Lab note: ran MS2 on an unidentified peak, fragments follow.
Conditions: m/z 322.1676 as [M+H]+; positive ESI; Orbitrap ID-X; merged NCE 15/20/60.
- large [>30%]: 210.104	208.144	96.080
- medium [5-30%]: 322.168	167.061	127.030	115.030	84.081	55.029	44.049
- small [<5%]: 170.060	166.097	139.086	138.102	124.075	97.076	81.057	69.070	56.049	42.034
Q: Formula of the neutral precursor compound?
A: C15H20FN5O2
Q: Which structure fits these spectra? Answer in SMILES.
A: CC(C)c1noc(CN2CCC(Oc3ncc(F)cn3)CC2)n1
